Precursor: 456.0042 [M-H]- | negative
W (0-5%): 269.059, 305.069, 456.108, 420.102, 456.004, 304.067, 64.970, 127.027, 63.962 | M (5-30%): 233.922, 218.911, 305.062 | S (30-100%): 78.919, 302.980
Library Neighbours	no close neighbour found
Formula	C17H20BrN3O3S2
Fragments	302.980 C10H12BrN2O2S-, 233.922 C6H5BrNO2S-, 218.911 C6H4BrO2S-, 78.919 Br-
Smiles	O=S(=O)(c1cccc(Br)c1)N1CCN(C(=O)NC(C)c2cccs2)CC1
Instrument	Orbitrap ID-X, MSn scans merged into one pseudo-MS2
Collision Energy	merged NCE 20/30/40/60
